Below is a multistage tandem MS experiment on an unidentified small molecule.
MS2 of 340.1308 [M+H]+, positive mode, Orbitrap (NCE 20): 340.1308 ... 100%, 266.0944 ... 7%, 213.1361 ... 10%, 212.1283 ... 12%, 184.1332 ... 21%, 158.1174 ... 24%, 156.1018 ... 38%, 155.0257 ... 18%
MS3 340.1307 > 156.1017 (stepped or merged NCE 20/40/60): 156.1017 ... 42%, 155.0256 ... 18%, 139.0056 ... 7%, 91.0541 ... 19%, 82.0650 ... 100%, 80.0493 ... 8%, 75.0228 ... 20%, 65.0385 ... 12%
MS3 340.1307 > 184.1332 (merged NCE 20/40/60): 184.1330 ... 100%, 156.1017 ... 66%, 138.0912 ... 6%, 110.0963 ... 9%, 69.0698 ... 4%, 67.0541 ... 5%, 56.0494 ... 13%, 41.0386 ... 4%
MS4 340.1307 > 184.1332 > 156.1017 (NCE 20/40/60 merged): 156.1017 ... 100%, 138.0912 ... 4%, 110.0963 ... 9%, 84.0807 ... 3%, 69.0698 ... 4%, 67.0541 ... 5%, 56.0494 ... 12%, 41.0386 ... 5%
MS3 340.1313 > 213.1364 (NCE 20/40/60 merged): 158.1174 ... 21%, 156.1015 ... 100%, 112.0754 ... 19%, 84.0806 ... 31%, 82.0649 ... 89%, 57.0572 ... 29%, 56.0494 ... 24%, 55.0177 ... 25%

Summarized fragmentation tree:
C17H23ClNO4+ -(C9H9ClO2)-> C8H14NO2+
C17H23ClNO4+ -(C7H5ClO2)-> C10H18NO2+ -(C2H4)-> C8H14NO2+
C17H23ClNO4+ -(C6H4ClO)-> C11H19NO3+
1. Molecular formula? C17H22ClNO4
2. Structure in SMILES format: CCOC(=O)C1CCN(C(=O)C(C)Oc2cccc(Cl)c2)CC1
